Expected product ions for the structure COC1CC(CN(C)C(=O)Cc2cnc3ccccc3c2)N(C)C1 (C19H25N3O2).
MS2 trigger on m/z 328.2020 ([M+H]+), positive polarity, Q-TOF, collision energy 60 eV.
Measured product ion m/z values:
# over 30%
96.081; 115.055; 142.066; 170.060
# 5 to 30%
79.055; 80.050; 81.058; 82.066; 84.082; 94.066; 128.107
# up to 5%
68.050; 77.039; 89.039; 116.050; 140.050; 144.080
Collision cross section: 179.2
